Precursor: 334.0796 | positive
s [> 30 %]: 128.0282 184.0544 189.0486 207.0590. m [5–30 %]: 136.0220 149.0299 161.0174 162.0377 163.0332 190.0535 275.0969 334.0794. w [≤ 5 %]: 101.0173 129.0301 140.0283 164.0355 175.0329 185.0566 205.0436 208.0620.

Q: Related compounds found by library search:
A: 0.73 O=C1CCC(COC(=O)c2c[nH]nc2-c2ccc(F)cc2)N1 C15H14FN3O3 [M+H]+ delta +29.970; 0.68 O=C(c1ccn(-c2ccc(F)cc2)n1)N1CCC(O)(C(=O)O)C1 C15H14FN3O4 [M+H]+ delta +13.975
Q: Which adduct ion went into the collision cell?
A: [M+H]+
Q: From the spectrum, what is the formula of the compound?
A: C14H15N5OS2
Q: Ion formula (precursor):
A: C14H16N5OS2+
Q: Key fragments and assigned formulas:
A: 189.0486 C10H9N2S+; 184.0544 C7H10N3OS+; 128.0282 C4H6N3S+
Q: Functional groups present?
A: benzene ring, morpholine, thiazole
Q: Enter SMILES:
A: c1ccc2sc(NCC3CN(c4nncs4)CCO3)nc2c1
Q: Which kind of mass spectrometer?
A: Bruker timsTOF Pro 2
Q: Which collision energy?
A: 40 eV
Q: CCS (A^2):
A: 169.8
